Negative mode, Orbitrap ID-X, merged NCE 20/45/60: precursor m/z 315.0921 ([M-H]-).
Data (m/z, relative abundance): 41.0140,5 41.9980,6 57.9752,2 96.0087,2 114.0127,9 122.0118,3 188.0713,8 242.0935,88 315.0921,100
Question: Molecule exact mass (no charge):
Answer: 316.0994
Question: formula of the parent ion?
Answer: C15H15N4O2S-
Question: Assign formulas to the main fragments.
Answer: 188.0713 C11H10NO2-; 114.0127 C3H4N3S-; 41.9980 CNO-
Question: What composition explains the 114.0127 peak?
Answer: C3H4N3S-
Question: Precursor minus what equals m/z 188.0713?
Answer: C4H5N3S
Question: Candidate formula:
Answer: C15H16N4O2S
Question: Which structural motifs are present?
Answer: amide, lactam, benzene ring
Question: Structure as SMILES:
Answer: Cc1nnc(NC(=O)C2CC(=O)N(Cc3ccccc3)C2)s1
